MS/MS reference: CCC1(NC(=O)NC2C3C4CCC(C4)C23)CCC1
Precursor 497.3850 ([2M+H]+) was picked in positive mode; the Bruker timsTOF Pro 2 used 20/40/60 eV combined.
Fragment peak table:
79.0547:8[C6H7+] 107.0858:17[C8H11+] 124.1126:100[C8H14N+] 249.1958:22[C15H25N2O+]
